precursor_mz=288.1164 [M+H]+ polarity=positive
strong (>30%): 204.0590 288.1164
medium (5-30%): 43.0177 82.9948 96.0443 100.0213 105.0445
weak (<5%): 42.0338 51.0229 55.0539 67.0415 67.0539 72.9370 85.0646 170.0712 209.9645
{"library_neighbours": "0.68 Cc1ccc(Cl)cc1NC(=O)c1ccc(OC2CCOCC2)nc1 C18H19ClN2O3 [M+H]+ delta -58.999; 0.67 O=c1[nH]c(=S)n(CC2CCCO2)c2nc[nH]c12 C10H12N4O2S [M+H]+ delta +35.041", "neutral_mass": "287.1092", "formula": "C15H17N3OS", "fragments": "204.0590 C10H10N3S+, 82.9948 C4H3S+, 67.0539 C5H7+, 43.0177 C2H3O+", "smiles": "Cc1cc(SCC2CCCO2)nc(-c2ccccn2)n1", "instrument": "Orbitrap ID-X, MSn scans merged into one pseudo-MS2", "collision_energy": "NCE 15/20/40/60 merged"}
